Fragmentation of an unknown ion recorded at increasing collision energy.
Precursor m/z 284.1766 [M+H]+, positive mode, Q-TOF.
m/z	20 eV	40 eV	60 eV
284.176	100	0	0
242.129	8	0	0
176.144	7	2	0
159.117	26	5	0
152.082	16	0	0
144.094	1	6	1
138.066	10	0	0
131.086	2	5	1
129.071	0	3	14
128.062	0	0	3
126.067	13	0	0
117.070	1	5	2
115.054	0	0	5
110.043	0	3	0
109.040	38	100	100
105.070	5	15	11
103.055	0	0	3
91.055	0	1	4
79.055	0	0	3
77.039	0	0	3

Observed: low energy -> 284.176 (C17H22N3O+) base peak; high energy -> 109.040 (C5H5N2O+) base peak.
1. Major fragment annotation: 159.117 C12H15+; 152.082 C7H10N3O+; 138.066 C6H8N3O+; 129.071 C10H9+; 126.067 C5H8N3O+; 109.040 C5H5N2O+; 105.070 C8H9+
2. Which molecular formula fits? C17H21N3O
3. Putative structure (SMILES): Cc1cc(C(=O)N2CC(c3ccccc3C)CC2C)[nH]n1
